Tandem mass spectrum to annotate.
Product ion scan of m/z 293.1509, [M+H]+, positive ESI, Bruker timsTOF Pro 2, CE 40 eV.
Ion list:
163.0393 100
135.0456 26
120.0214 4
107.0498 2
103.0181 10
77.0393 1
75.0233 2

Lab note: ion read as [M+H]+, so M = 293.1509 - 1.0073 = 292.1436 Da.
10 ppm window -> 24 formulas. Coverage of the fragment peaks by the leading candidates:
C8H20N8O2S +2.2 ppm, 89%
C13H17FN6O -4.0 ppm, 82%
C15H20N2O4 +4.5 ppm, 100%
C10H18F2N6O2 -7.9 ppm, 74%
C9H21N6O3P +8.0 ppm, 74%
On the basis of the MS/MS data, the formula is C15H20N2O4 (+4.5 ppm; 7 rings and double bonds).
Can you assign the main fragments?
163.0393 C9H7O3+, loss of C6H14N2O
135.0456 C8H7O2+, loss of C7H14N2O2
120.0214 C7H4O2+, loss of C8H17N2O2
103.0181 C7H3O+, loss of C8H18N2O3
Fragment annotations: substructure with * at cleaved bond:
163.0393 *C(=O)c1ccc(C(=O)OC)cc1
135.0456 *c1ccc(C(=O)OC)cc1
120.0214 *OC(=O)c1ccc(*)cc1
Verdict: CCCNC(=O)C(C)NC(=O)c1ccc(C(=O)OC)cc1 (formula C15H20N2O4).
